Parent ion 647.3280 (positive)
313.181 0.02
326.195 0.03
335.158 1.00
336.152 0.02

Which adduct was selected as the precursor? [2M+Na]+. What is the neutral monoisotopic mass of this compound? 312.1699. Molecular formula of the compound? C16H20N6O. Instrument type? Bruker timsTOF Pro 2. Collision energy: stepped 20/40/60 eV. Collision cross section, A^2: 251.3.
